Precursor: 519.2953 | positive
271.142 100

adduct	[2M+Na]+
neutral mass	248.1525
formula	C14H20N2O2
instrument	Bruker timsTOF Pro 2
collision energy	stepped 20/40/60 eV
ccs	233.2
